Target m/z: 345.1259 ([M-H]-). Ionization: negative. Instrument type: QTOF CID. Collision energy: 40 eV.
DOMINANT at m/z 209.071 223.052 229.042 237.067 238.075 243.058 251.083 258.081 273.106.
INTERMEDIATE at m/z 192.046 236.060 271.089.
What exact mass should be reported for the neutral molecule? 346.1329
The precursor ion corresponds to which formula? C18H18FN2O4-
Determine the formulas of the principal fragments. 273.106 C15H14FN2O2-, 271.089 C15H12FN2O2-, 258.081 C14H11FN2O2-, 243.058 C13H8FN2O2-, 238.075 C14H10N2O2-, 237.067 C14H9N2O2-
Fragment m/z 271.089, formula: C15H12FN2O2-
Annotated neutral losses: C3H6O2 (C3H6O2 (methyl acetate or propionic acid)) to 271.089
Elemental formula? C18H19FN2O4
Rings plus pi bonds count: 10
List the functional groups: carboxylic acid; methoxy; benzene ring; pyrimidine; aryl fluoride
Assigned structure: COc1cc(F)c(C=Cc2ncc(C(=O)O)c(C(C)C)n2)cc1OC
